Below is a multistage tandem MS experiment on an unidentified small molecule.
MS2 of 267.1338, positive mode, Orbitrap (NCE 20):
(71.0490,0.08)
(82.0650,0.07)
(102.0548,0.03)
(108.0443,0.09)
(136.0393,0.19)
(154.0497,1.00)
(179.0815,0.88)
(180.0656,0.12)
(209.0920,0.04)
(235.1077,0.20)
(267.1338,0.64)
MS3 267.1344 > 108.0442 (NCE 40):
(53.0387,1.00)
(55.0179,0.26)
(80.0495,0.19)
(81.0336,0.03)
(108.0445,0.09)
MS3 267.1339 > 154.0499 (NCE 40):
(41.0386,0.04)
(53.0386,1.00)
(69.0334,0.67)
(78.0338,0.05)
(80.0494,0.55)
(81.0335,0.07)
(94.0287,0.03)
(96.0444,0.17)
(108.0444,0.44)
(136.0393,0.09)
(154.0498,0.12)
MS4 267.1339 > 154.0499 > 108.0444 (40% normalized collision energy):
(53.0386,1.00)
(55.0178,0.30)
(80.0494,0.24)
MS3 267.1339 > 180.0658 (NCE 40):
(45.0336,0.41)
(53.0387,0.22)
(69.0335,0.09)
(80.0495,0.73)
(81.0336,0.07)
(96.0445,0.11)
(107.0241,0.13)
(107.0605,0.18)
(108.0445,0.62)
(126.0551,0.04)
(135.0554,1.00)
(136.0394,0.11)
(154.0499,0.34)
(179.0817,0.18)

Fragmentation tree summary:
C13H19N2O4+ -(C7H13NO3)-> C6H6NO+
C13H19N2O4+ -(C4H9NO)-> C9H10NO3+
Q: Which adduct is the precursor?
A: [M+H]+
Q: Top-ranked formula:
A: C13H18N2O4
Q: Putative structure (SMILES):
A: COCC1CN(C(=O)c2ncoc2C2CC2)CCO1
